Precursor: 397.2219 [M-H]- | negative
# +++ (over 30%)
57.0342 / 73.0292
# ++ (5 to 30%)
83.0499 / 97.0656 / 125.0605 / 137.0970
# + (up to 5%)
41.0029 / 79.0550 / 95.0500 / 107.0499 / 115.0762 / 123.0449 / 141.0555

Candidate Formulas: C18H26N10O (+0.2 ppm), C21H34O7 (-3.2 ppm), C17H30N6O5 (+3.5 ppm); 30 CHNOPSFCl formulas within 5 ppm
Formula: C21H34O7
Fragments: 97.0656 C6H9O-, 73.0292 C3H5O2-, 57.0342 C3H5O-
Class: Dicarboxylic acids and derivatives
Smiles: CCC(CC1CCC(C(C)C(=O)O)O1)OC(=O)C(C)C1CCC(CC(C)=O)O1
Instrument: Orbitrap ID-X
Collision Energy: NCE 60
